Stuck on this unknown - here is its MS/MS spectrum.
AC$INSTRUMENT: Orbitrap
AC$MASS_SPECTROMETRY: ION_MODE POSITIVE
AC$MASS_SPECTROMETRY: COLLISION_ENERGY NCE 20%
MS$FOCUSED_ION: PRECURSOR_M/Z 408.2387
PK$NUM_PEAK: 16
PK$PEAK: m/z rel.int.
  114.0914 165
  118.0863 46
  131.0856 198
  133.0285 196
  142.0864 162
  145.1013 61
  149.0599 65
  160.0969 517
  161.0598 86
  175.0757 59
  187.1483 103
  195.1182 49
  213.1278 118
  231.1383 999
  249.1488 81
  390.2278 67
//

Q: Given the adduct [M+H]+, what is the neutral mass? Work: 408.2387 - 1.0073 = 407.2314 Da.
A 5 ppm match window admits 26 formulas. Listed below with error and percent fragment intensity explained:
C22H33NO6 +1.6 ppm, 98%
C23H29N5O2 -1.7 ppm, 76%
C20H30FN5O3 -4.5 ppm, 98%
C23H34FNO2S +4.9 ppm, 78%
Rather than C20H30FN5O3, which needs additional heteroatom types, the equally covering C22H33NO6 is selected (+1.6 ppm, RDBE 7).
So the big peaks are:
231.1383 C15H19O2+, loss of C7H15NO4
160.0969 C7H14NO3+, loss of C15H20O3
133.0285 C8H5O2+, loss of C14H29NO4
131.0856 C10H11+, loss of C12H23NO6
114.0914 C6H12NO+, loss of C16H22O5
Spectrum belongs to Berkedrimane B (C22H33NO6); structure given as CC(=O)NC(C(=O)OC1CCC(C)(C)C2CC=C3C(=O)OCC3(O)C12C)C(C)C.
Compound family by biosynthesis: Terpenoids; Sesquiterpenoids; Drimane sesquiterpenoids
